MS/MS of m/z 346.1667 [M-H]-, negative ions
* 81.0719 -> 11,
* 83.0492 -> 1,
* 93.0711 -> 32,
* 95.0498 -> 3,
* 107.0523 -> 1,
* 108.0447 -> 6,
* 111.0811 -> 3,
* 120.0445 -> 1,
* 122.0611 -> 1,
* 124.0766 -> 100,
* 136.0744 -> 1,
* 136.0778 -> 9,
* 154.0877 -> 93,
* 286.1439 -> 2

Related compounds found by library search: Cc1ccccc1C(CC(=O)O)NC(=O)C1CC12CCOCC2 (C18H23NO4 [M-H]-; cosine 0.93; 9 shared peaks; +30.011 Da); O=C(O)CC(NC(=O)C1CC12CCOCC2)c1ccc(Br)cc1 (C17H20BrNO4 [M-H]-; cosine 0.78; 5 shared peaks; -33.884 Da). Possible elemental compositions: C20H21N5O (-1.8 ppm), C15H21F4N5 (+1.9 ppm), C19H25NO5 (+2.0 ppm), C17H30FNOS2 (-3.8 ppm); 40 CHNOPSFCl formulas within 10 ppm. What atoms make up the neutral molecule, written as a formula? C19H25NO5. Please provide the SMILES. COc1cccc(C(C)(CC(=O)O)NC(=O)C2CC23CCOCC3)c1. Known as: 3-(3-methoxyphenyl)-3-({6-oxaspiro[2.5]octan-1-yl}formamido)butanoic acid. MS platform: Bruker timsTOF Pro 2. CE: 40 eV. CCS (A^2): 186.1.
